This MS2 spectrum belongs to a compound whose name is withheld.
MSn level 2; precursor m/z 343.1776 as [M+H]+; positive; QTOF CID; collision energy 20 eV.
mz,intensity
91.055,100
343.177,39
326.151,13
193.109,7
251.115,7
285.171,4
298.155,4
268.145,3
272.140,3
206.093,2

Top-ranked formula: C18H22N4O3
Give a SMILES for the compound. Cn1cc(C2CN(C(=O)COCc3ccccc3)CC2C(N)=O)cn1
